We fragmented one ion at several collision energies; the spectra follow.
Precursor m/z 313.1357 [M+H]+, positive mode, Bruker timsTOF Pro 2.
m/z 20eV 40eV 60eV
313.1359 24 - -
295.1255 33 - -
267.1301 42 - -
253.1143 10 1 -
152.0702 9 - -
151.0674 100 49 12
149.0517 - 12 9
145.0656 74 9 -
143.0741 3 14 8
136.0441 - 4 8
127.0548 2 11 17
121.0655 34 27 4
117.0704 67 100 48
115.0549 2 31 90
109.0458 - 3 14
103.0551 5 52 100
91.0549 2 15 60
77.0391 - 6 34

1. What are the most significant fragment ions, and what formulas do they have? 295.1255 C18H16FN2O+, 267.1301 C17H16FN2+, 151.0674 C8H8FN2+, 149.0517 C8H6FN2+, 117.0704 C9H9+, 109.0458 C7H6F+, 77.0391 C6H5+
2. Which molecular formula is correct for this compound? C18H17FN2O2
3. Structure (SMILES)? n1oc(CC(O)Cc2ccccc2)nc1-c1ccc(C)cc1F
4. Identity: 1-[3-(2-fluoro-4-methylphenyl)-1,2,4-oxadiazol-5-yl]-3-phenylpropan-2-ol
